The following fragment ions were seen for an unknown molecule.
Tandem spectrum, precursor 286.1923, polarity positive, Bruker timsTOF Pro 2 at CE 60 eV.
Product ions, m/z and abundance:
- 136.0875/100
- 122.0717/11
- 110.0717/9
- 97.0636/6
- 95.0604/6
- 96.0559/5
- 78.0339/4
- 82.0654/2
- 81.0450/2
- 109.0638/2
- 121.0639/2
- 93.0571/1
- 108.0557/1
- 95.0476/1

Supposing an [M+H]+ ion, M works out to 286.1923 - 1.0073 = 285.1850 Da.
11 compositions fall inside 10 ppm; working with C17H23N3O (+3.2 ppm; RDBE 8).
Main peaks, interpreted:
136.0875 C7H10N3+, loss of C10H14O
122.0717 C6H8N3+, loss of C11H16O
110.0717 C5H8N3+, loss of C12H16O
96.0559 C4H6N3+, loss of C13H18O
Likely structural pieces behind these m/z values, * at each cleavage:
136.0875 *Cc1nnc2n1CCCC2
122.0717 *c1nnc2n1CCCC2
Answer: C17H23N3O, c12nnc(COc3cc(C)ccc3C(C)C)n1CCCC2
